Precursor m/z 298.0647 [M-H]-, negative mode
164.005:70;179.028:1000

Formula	C15H13N3O2S
Class	Benzenoids > Benzene and substituted derivatives > N-phenylureas
Groups	methoxy; urea; benzene ring; thiazole
Smiles	COc1ccc2nc(NC(=O)Nc3ccccc3)sc2c1
Name	Frentizole
Instrument	Orbitrap ID-X
Collision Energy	20% (normalized)
